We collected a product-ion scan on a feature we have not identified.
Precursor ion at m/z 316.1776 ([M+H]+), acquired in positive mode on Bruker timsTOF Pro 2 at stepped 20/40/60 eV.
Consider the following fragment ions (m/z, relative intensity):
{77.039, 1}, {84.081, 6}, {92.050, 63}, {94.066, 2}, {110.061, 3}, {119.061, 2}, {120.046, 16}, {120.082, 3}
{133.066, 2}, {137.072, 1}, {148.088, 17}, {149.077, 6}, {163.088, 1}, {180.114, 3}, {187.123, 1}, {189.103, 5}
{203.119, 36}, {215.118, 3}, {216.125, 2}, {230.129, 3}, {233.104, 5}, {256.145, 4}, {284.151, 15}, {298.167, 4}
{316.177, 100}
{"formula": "C16H21N5O2", "smiles": "COCc1n[nH]c(C2CCCCN2C(=O)c2cccc(C)n2)n1"}
